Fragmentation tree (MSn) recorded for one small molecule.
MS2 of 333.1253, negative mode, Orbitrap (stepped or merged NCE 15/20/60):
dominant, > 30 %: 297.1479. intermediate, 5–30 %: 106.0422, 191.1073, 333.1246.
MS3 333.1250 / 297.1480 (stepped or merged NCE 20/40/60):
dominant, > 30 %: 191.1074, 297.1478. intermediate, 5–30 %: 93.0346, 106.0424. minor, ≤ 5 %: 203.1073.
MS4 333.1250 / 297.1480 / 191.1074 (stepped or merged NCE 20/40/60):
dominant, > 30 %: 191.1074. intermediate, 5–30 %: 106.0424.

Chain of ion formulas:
C19H22ClO3-, minus ClH gives C19H21O3-, minus C7H6O gives C12H15O2-
Adduct: [M+Cl]-
Formula: C19H22O3
Class: Diarylheptanoids / Linear diarylheptanoids
Smiles: c1cc(CCCCC(=O)CCc2ccc(O)cc2)ccc1O
Name: Acerogenin G
Reported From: Parthenocissus tricuspidata, Curcuma kwangsiensis, Acer maximowiczianum
